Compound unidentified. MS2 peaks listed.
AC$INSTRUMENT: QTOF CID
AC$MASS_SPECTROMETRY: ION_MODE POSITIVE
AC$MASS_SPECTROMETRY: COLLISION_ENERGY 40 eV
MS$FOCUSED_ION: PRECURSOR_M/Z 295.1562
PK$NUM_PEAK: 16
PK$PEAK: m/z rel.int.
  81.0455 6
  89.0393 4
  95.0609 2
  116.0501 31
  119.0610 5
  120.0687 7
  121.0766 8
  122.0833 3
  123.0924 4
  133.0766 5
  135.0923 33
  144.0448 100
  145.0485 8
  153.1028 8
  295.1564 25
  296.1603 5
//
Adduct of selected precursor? [M+H]+
Monoisotopic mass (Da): 294.1481
Give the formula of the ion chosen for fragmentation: C17H19N4O+
Peak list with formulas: 144.0448 C9H6NO+; 135.0923 C8H11N2+; 133.0766 C8H9N2+; 121.0766 C7H9N2+; 120.0687 C7H8N2+; 119.0610 C7H7N2+; 116.0501 C8H6N+; 81.0455 C4H5N2+
Composition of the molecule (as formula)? C17H18N4O
Total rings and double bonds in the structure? 11
Give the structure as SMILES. Cc1cc(C#N)ccc1C(=O)NCC1CCc2nccn2C1
